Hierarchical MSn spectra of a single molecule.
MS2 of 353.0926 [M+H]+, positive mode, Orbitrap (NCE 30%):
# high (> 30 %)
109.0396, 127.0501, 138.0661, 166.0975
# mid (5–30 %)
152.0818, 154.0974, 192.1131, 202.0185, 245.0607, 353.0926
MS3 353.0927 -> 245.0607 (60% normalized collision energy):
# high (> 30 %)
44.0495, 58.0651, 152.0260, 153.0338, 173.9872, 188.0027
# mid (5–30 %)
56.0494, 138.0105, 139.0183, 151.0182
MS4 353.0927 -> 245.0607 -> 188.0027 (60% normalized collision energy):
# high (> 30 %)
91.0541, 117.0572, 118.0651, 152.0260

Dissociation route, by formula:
C16H19Cl2N4O+ -(C5H4N2O)-> C11H15Cl2N2+ -(C3H7N)-> C8H8Cl2N+
Best-fit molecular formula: C16H18Cl2N4O
Assigned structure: Cc1cc(C(=O)N2CCCN(c3ccc(Cl)c(Cl)c3)CC2)n[nH]1
Name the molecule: 1-(3,4-dichlorophenyl)-4-(3-methyl-1H-pyrazole-5-carbonyl)-1,4-diazepane
